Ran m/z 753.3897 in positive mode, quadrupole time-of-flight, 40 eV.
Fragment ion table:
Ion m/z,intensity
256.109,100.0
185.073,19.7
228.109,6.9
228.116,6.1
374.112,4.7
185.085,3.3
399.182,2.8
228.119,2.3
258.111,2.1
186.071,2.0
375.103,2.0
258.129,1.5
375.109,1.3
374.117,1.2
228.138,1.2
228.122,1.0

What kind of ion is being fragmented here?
[2M+H]+
Exact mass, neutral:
376.1899
Any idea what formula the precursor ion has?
C44H49N8O4+
Q: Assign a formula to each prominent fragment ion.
256.109 C14H14N3O2+
What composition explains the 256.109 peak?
C14H14N3O2+
Candidate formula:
C22H24N4O2
How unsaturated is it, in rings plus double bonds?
13
Groups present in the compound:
amide; benzene ring; pyrazole
Inferred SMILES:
Cc1cccc(C)c1NC(=O)CN(C)C(=O)c1ccc(Cn2cccn2)cc1
